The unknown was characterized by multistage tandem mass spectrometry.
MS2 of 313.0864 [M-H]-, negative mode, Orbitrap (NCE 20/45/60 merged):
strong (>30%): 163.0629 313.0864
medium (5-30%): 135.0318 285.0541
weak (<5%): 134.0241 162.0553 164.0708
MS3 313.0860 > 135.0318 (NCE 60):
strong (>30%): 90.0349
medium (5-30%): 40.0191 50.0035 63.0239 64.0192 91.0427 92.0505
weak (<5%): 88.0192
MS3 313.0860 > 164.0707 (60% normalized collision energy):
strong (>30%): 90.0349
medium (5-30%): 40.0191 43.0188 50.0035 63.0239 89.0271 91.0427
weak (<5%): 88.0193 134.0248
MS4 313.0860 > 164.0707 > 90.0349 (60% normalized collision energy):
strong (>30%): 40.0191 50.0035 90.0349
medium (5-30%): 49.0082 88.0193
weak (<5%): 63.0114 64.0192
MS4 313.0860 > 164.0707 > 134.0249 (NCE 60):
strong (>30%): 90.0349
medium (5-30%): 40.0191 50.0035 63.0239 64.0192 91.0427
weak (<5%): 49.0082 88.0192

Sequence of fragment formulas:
C13H17N2O5S- -(C6H12NO3S)-> C7H5NO2-
C13H17N2O5S- -(C4H7NO3S)-> C9H10NO2- -(C3H6O2)-> C6H4N-
C13H17N2O5S- -(C4H7NO3S)-> C9H10NO2- -(C2H6)-> C7H4NO2-
- Neutral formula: C13H18N2O5S
- SMILES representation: CCOC(=O)c1ccc(NS(=O)(=O)N2CCOCC2)cc1
